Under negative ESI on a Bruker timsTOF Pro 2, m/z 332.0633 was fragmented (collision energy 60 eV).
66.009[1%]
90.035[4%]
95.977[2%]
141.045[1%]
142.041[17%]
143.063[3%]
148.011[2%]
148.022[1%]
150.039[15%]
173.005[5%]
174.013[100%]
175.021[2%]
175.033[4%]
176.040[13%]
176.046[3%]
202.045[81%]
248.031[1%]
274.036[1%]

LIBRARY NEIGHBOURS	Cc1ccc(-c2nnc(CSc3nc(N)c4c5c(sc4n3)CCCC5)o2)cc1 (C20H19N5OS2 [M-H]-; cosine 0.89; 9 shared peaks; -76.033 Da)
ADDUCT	[M-H]-
NEUTRAL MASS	333.0718
CANDIDATE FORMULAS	C10H17F2NO7S (+3.6 ppm), C14H15N5OS2 (-3.7 ppm), C9H18F2N3O4PS (-5.4 ppm), C13H16FNO6S (+7.0 ppm), C19H12FN3S (-9.1 ppm); 79 CHNOPSFCl formulas within 10 ppm
FORMULA	C14H15N5OS2
FRAGMENTS	202.045 C10H8N3S-; 176.040 C9H8N2S-; 175.033 C9H7N2S-; 174.013 C8H4N3S-
RDBE	10
SMILES	Cc1nnc(CSc2nc(N)c3c4c(sc3n2)CCCC4)o1
